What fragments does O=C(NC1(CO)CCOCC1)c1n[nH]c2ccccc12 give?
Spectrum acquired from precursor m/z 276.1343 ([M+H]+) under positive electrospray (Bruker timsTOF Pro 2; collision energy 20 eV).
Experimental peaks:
145.040 100 C8H5N2O+
162.067 77 C8H8N3O+
276.135 6 C14H18N3O3+
97.065 5 C6H9O+
258.124 5 C14H16N3O2+
